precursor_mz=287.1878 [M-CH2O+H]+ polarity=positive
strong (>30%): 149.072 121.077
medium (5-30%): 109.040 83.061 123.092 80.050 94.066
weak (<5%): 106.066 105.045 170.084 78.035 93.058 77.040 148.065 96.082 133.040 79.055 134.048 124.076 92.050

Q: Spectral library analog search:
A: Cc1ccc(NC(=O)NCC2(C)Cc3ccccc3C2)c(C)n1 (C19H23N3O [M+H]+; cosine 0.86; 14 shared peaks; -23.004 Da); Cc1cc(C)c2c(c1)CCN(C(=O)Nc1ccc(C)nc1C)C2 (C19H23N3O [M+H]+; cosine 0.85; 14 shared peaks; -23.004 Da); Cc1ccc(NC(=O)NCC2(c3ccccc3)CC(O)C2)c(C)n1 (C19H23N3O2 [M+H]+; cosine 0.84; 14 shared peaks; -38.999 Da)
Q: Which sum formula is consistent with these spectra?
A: C17H24N4O2
Q: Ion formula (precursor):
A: C16H23N4O+
Q: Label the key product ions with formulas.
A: 149.072 C8H9N2O+; 123.092 C7H11N2+; 121.077 C7H9N2+; 109.040 C5H5N2O+; 83.061 C4H7N2+
Q: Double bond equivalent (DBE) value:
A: 8
Q: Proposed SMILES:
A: Cc1ccc(C(CNC(=O)c2nn(C)cc2C)N2CCCC2)o1
Q: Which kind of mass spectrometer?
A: Bruker timsTOF Pro 2
Q: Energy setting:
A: 60 eV
Q: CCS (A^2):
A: 176.2
